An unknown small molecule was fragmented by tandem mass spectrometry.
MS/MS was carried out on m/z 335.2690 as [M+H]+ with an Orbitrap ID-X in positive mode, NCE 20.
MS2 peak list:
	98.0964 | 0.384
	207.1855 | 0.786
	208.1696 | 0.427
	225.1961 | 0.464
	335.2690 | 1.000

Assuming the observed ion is [M+H]+, M is 335.2690 - 1.0073 = 334.2617 Da.
Note: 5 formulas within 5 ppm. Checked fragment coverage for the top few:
C20H34N2O2 -0.9 ppm, 100%
C15H35ClN6 +1.6 ppm, 19%
C13H34N8S -3.0 ppm, 19%
C13H31FN8O +3.7 ppm, 41%
C17H35FN2O3 -4.3 ppm, 19%
Going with C20H34N2O2 here - most fragments fit it, -0.9 ppm off, RDBE 5.
Fragment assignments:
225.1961 C13H25N2O+, loss of C7H10O
208.1696 C13H22NO+, loss of C7H13NO
207.1855 C13H23N2+, loss of C7H12O2
98.0964 C6H12N+, loss of C14H23NO2
Spectrum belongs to N-{2-[(cyclohexylcarbonyl)amino]cyclohexyl}cyclohexanecarboxamide (C20H34N2O2); structure given as O=C(NC1CCCCC1NC(=O)C1CCCCC1)C1CCCCC1.
